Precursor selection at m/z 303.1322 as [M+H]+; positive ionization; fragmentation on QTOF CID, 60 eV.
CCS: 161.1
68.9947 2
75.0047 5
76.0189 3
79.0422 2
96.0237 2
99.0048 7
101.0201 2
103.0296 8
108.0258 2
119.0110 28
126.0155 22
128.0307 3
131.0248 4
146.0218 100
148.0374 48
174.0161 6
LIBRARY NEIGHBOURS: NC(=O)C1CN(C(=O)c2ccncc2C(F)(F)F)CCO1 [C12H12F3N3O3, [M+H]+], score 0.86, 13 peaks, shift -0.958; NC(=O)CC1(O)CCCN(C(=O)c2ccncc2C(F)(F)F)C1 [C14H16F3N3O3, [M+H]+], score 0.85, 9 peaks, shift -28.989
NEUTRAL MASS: 302.1242
CANDIDATE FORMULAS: C9H23FN4O2S2 (+0.9 ppm), C14H17F3N2O2 (+2.4 ppm), C12H14N8O2 (+3.2 ppm), C11H21F3N2O2S (-8.8 ppm); 38 CHNOPSFCl formulas within 10 ppm
FORMULA: C14H17F3N2O2
FRAGMENTS: 174.0161 C7H3F3NO+, 148.0374 C6H5F3N+, 146.0218 C6H3F3N+, 126.0155 C6H2F2N+, 103.0296 C6H3N2+
RDBE: 6
SMILES: CC1CN(C(=O)c2ccncc2C(F)(F)F)CC(C)(C)O1
